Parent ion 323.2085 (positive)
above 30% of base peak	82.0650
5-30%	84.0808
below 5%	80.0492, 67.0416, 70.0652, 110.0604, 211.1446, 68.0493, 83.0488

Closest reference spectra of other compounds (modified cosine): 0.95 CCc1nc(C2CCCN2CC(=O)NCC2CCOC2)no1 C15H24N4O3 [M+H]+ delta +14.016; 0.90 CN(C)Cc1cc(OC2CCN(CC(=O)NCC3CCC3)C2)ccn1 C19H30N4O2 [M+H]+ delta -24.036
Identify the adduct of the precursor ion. [M+H]+
Candidate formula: C16H26N4O3
Fragment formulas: 110.0604 C6H8NO+; 84.0808 C5H10N+; 82.0650 C5H8N+; 80.0492 C5H6N+; 70.0652 C4H8N+; 67.0416 C4H5N+
IHD? 6
What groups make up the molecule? amide; tertiary amine; pyrrolidine
Tentative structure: CC(C)c1nc(C2CCCN2CC(=O)NCC2CCOC2)no1
Structure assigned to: N-[(oxolan-3-yl)methyl]-2-{2-[5-(propan-2-yl)-1,2,4-oxadiazol-3-yl]pyrrolidin-1-yl}acetamide
Instrument: Bruker timsTOF Pro 2
CE: 60 eV
Collision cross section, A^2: 181.2
